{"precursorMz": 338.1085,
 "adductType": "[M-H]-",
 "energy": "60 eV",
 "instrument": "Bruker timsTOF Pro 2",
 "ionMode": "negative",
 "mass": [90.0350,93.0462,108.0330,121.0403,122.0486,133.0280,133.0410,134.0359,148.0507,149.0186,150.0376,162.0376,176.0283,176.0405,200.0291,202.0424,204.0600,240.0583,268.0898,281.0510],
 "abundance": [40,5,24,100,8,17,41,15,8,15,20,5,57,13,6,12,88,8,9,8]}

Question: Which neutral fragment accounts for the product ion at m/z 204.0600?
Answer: C7H6N2O
Question: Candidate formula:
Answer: C17H17N5OS
Question: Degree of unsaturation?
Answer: 12
Question: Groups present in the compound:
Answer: aniline nitrogen; thiophene; pyrimidine
Question: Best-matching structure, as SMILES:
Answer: O=c1[nH]cnc2c1CCN(c1ncnc3sc4c(c13)CCCC4)C2
